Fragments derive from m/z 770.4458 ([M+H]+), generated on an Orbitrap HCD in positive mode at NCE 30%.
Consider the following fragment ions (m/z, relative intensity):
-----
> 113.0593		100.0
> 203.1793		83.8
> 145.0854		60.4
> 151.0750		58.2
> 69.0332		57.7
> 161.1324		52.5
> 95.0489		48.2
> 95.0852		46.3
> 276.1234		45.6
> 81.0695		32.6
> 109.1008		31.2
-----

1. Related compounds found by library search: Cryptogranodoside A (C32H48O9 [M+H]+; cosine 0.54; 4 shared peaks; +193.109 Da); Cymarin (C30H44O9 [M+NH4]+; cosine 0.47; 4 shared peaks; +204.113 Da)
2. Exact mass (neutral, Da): 769.4401
3. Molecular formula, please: C43H63NO11
4. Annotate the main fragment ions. 161.1324 C12H17+; 151.0750 C9H11O2+; 145.0854 C7H13O3+; 113.0593 C6H9O2+; 95.0852 C7H11+; 95.0489 C6H7O+; 81.0695 C6H9+; 69.0332 C4H5O+
5. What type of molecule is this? Phenylpropanoids and polyketides > Macrolides and analogues > Milbemycins
6. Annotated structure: COC1CC(OC2C(C)=CCC3CC(CC4(CCC(C)C(C5CCCCC5)O4)O3)OC(=O)C3C=C(C)C(=NO)C4OCC(=CC=CC2C)C34O)OC(C)C1O
7. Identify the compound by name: selamectin
